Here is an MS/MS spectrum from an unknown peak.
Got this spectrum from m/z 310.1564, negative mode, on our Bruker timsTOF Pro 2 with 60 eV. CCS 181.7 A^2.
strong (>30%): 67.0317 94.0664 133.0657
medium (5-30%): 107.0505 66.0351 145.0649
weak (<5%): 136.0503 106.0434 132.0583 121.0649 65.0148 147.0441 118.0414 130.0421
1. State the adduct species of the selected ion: [M-H]-
2. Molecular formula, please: C18H21N3O2
3. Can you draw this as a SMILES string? Cc1cccc2c1OCC(NC(=O)c1ccnn1C1CCC1)C2
4. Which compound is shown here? 1-cyclobutyl-N-(8-methyl-3,4-dihydro-2H-1-benzopyran-3-yl)-1H-pyrazole-5-carboxamide
